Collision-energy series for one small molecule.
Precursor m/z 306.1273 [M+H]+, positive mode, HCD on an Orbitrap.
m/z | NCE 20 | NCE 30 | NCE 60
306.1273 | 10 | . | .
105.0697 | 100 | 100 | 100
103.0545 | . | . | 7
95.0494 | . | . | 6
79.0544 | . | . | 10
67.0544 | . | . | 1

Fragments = 105.0697 C8H9+, 79.0544 C6H7+
Formula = C15H19N3O2S
Smiles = c1ccc(C)c(CSc2n[nH]c(=O)n2CC2CCCO2)c1
